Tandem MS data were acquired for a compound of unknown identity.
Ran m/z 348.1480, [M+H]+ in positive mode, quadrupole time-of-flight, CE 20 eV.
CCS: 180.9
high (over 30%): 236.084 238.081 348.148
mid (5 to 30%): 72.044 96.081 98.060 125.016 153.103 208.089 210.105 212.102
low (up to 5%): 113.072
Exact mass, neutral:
347.1401
Precursor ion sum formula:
C18H23ClN3O2+
Fragment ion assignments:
236.084 C13H15ClNO+, 210.105 C12H17ClN+, 208.089 C12H15ClN+, 96.081 C6H10N+, 72.044 C3H6NO+
Fragment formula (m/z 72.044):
C3H6NO+
Which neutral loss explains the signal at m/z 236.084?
C5H8N2O
Identify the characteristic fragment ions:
125.016 = chlorobenzyl
Which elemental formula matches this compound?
C18H22ClN3O2
RDB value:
9
Which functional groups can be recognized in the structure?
urea, benzene ring, aryl chloride
Output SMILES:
Cc1noc(C)c1NC(=O)N1CCCCCC1c1ccc(Cl)cc1
